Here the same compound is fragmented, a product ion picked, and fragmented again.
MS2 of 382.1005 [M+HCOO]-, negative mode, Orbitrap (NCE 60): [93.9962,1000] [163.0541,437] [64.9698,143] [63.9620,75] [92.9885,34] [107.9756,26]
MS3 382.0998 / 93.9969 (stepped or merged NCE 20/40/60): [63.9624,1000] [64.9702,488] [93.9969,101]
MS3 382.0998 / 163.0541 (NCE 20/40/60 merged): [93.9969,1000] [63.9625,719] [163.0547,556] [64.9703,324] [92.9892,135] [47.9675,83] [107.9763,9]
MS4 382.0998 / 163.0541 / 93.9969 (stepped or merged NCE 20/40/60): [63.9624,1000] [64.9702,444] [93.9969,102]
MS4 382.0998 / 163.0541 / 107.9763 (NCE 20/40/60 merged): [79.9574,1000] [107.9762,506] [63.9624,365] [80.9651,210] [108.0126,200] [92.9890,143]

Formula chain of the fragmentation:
C12H18F2N5O5S-, minus C11H14F2N4O3 gives CH4NO2S-
C12H18F2N5O5S-, minus C7H7F2N3O3 gives C5H11N2O2S-, minus C4H7N gives CH4NO2S-
Q: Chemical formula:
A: C11H17F2N5O3S
Q: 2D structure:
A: CNS(=O)(=O)C1CCN(C(=O)Nc2cnn(C)c2C(F)F)C1
